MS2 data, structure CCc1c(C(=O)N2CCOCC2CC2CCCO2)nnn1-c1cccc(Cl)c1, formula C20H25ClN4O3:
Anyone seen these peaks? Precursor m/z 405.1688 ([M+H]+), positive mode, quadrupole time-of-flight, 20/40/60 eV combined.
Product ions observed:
# > 30 %
405.169 [C20H26ClN4O3+]; 166.042; 206.037
# 5–30 %
208.044; 178.043; 143.074
